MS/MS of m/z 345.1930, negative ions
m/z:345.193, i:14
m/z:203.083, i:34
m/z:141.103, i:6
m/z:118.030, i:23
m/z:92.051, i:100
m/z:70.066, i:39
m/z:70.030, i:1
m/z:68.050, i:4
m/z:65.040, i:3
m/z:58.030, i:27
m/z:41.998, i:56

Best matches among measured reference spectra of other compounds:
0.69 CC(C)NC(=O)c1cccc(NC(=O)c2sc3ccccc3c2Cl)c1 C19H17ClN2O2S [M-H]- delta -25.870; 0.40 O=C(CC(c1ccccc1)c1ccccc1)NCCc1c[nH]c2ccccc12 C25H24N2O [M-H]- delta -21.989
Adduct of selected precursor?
[M-H]-
Formula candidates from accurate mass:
C16H28F2N4S (0.0 ppm), C18H26N4O3 (-0.6 ppm), C13H26F4N4O2 (+3.1 ppm), C11H23FN10O2 (+3.8 ppm); 16 CHNOPSFCl formulas within 5 ppm
Elemental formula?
C18H26N4O3
Which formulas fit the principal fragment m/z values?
92.051 C6H6N-, 70.066 C4H8N-, 41.998 CNO-
Characteristic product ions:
41.998 = cyanate
Best-matching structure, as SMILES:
N1(C(C)=O)CCCN(C(=O)Nc2ccc(C(=O)NC(C)C)cc2)CC1
Which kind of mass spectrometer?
Orbitrap ID-X, MSn scans merged into one pseudo-MS2
Collision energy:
stepped or merged NCE 20/30/40/60
